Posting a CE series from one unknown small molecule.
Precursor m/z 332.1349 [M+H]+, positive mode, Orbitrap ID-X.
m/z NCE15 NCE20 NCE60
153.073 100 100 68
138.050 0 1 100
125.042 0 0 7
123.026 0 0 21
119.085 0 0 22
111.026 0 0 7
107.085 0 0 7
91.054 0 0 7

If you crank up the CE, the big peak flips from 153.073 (C9H13S+) to 138.050 (C8H10S+).
{"fragments": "153.073 C9H13S+; 138.050 C8H10S+; 123.026 C7H7S+", "formula": "C15H25NO3S2", "smiles": "CC(C)(C)c1ccc(CNCC2(O)CCS(=O)(=O)CC2)s1"}
